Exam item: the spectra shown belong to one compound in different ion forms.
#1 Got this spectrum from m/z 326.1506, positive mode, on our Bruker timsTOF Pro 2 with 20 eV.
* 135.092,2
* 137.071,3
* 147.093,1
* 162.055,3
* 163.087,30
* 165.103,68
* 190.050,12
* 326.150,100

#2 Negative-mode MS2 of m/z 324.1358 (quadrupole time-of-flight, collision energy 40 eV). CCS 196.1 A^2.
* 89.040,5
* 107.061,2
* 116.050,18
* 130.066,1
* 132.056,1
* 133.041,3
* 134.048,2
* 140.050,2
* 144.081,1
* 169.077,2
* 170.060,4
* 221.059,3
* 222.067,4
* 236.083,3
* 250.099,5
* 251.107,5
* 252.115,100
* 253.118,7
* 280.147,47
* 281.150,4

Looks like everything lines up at 325.1433 from 326.1506 as [M+H]+, 325.1431 from 324.1358 as [M-H]- neutral.
1. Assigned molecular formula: C18H19N3O3
2. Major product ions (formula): from the [M+H]+ precursor, 190.050 C10H8NO3+; 165.103 C9H13N2O+; 163.087 C9H11N2O+
3. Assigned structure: CCn1cc(C(=O)N2Cc3ccc(C(=O)O)cc3C2)c(C2CC2)n1
